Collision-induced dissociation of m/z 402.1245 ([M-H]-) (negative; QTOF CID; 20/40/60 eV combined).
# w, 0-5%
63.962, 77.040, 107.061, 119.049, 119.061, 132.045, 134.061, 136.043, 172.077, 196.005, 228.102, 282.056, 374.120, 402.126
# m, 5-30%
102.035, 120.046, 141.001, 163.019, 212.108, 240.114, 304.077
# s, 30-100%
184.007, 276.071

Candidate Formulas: C23H21ClF3N (+0.8 ppm), C18H21N5O4S (+0.9 ppm), C13H28Cl2N5O3P (+2.7 ppm), C12H24Cl2FN7O3 (+4.0 ppm), C9H22ClF4N7O4 (-10.0 ppm); 147 CHNOPSFCl formulas within 10 ppm
Formula: C18H21N5O4S
Fragments: 304.077 C14H14N3O3S-; 282.056 C11H12N3O4S-; 276.071 C14H14NO3S-; 212.108 C14H14NO-; 184.007 C7H6NO3S-; 141.001 C6H5O2S-; 120.046 C7H6NO-; 102.035 C7H4N-
Smiles: N1(S(=O)(=O)c2cccc(C(=O)NCCC3(CCC#C)N=N3)c2)CCNC(=O)C1
